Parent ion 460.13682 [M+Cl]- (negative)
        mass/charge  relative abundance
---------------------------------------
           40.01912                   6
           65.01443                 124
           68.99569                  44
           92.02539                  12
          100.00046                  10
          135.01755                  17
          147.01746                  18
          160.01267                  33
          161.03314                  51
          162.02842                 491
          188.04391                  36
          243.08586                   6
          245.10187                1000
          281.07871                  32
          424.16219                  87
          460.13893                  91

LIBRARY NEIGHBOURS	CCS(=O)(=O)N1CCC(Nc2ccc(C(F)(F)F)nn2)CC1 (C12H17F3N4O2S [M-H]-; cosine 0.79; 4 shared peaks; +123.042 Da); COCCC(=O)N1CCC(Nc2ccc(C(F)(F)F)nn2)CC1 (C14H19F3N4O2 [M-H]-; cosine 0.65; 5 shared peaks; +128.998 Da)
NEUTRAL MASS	425.1675
FORMULA	C19H22F3N5O3
GROUPS	methoxy; urea; benzene ring; piperidine; pyrimidine; trifluoromethyl
SMILES	COc1ccc(NC(=O)N2CCC(Nc3cc(C(F)(F)F)ncn3)CC2)cc1OC
INSTRUMENT	Orbitrap ID-X, MSn scans merged into one pseudo-MS2
COLLISION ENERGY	stepped or merged NCE 15/20/40/60
